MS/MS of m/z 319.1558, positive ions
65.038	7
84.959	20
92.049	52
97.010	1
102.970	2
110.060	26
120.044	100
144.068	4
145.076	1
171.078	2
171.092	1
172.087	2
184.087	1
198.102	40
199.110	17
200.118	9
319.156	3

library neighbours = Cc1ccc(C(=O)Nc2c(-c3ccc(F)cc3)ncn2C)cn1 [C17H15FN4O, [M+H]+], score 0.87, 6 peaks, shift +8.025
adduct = [M+H]+
formula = C19H18N4O
rdbe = 13
smiles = Cc1ccc(C(=O)N2CCCn3cc(-c4ccccc4)nc32)cn1
name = 2-METHYL-5-{2-PHENYL-5H,6H,7H,8H-IMIDAZO[1,2-A]PYRIMIDINE-8-CARBONYL}PYRIDINE
instrument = Orbitrap ID-X
collision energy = NCE 60%
